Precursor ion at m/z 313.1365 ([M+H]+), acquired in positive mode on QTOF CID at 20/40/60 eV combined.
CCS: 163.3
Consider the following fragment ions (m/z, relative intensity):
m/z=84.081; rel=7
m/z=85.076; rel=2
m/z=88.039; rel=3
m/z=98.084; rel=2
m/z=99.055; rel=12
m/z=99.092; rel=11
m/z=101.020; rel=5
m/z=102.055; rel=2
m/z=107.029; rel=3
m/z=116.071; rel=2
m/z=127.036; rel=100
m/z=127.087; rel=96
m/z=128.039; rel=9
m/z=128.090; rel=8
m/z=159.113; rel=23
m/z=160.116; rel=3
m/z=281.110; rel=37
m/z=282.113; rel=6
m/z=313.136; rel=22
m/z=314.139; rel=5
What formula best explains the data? C15H18F2N2O3. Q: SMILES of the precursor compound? c1(F)ccc(F)cc1CC(=O)N1CCCN(C(=O)OC)CC1.
